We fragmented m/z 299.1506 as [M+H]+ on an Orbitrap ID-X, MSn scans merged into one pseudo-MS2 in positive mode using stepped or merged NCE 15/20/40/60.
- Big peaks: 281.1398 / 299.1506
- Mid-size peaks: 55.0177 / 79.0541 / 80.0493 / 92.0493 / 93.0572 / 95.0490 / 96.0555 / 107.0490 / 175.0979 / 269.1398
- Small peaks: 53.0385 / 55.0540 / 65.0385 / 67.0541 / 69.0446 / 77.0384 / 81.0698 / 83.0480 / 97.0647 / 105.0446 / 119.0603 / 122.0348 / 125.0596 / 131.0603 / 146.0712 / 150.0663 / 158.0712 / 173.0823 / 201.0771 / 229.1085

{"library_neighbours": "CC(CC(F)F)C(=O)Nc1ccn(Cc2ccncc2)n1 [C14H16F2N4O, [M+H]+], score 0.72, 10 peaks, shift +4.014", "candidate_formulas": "C8H20ClFN8O (+0.2 ppm), C16H18N4O2 (+1.2 ppm), C14H23N2O3P (-4.4 ppm); 14 CHNOPSFCl formulas within 5 ppm", "formula": "C16H18N4O2", "precursor_ion": "C16H19N4O2+", "fragments": "281.1398 C16H17N4O+; 93.0572 C6H7N+; 80.0493 C5H6N+", "neutral_losses": "H2O (water) to 281.1398", "smiles": "O=C(Nc1cnn(Cc2ccncc2)c1)C1CC12CCOC2"}
